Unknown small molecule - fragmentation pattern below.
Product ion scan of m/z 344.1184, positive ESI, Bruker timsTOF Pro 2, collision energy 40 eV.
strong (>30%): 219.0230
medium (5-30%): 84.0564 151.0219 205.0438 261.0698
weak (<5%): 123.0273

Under [M+H]+, neutral M equals 344.1184 - 1.0073 = 343.1111 Da.
Taking C16H17N5O2S from the 72 candidates at 10 ppm (+2.4 ppm error, RDBE 11).
What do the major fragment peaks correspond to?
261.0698 C13H13N2O2S+, loss of C3H5N3
219.0230 C10H7N2O2S+, loss of C6H11N3
205.0438 C10H9N2OS+, loss of C6H9N3O
84.0564 C3H6N3+, loss of C13H12N2O2S
Structural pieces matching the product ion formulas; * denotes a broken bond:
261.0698 *C(=O)Nc1nc(-c2ccc(OC(C)C)cc2)cs1
219.0230 *Oc1ccc(-c2csc(NC(*)=O)n2)cc1
205.0438 *C(=O)Nc1nc(-c2ccc(*)cc2)cs1
84.0564 *c1cnnn1C
Best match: CC(C)Oc1ccc(-c2csc(NC(=O)c3cnnn3C)n2)cc1 [C16H17N5O2S]
